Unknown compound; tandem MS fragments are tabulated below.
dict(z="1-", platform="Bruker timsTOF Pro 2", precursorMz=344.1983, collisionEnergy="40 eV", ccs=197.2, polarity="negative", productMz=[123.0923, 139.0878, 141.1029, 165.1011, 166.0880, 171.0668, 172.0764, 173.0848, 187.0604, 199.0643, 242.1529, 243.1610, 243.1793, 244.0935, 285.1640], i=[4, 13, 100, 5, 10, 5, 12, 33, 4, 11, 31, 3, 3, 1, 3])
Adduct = [M-H]-
Formula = C19H27N3O3
Smiles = CC(=O)NC(CC(=O)N(CC(N)=O)C1CCCC1)c1ccc(C)cc1
